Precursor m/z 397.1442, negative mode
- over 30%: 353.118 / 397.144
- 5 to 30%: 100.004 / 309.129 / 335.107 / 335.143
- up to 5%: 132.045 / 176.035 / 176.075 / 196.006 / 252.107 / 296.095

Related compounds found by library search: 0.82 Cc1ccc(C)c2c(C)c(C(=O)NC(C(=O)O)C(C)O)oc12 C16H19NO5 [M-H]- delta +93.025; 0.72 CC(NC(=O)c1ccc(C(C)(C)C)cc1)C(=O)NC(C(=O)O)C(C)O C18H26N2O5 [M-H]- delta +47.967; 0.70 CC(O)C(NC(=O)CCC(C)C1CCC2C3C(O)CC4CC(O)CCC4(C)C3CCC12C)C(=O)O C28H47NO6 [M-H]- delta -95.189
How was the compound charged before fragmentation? [M-H]-
Calc. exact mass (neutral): 398.1512
Formulas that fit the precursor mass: C18H26N2O6S (+0.8 ppm), C14H17F3N10O (-6.1 ppm), C16H20F6N4O (-6.7 ppm); 137 CHNOPSFCl formulas within 10 ppm
Formula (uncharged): C18H26N2O6S
Peak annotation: 353.118 C16H21N2O5S-, 335.143 C17H23N2O3S-, 335.107 C16H19N2O4S-, 309.129 C15H21N2O3S-, 176.075 C7H14NO2S-, 176.035 C9H6NO3-, 132.045 C8H6NO-, 100.004 C3H2NO3-
In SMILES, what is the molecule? CC(O)C(NC(=O)c1cccc(S(=O)(=O)N(C)C2CCCCC2)c1)C(=O)O
What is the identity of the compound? 2-({3-[cyclohexyl(methyl)sulfamoyl]phenyl}formamido)-3-hydroxybutanoic acid
MS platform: Bruker timsTOF Pro 2
Collision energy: 20 eV
Collision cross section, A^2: 193.4
